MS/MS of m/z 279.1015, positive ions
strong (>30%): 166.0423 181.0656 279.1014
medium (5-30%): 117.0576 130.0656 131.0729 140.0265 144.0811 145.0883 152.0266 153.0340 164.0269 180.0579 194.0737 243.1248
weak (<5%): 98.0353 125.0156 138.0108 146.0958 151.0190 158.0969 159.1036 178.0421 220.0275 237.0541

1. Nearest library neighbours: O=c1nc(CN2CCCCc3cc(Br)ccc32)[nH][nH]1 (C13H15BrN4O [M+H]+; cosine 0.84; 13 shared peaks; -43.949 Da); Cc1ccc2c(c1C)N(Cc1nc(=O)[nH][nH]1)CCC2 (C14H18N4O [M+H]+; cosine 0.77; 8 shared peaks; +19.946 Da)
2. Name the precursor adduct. [M+H]+
3. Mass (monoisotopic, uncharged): 278.0934
4. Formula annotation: C13H15ClN4O
5. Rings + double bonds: 8
6. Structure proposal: O=c1nc(CN2CCCCc3c(Cl)cccc32)[nH][nH]1
7. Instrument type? Bruker timsTOF Pro 2
8. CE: 20/40/60 eV combined
9. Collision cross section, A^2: 160.9
